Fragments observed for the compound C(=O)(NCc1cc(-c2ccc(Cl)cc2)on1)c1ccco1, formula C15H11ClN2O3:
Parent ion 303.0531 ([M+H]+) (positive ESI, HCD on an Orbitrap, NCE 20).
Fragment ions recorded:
95.0124 100
124.0389 71
138.9941 3
164.0259 4
192.0208 3
210.0315 8
235.0268 3
257.0473 3
285.0426 11
303.0529 15
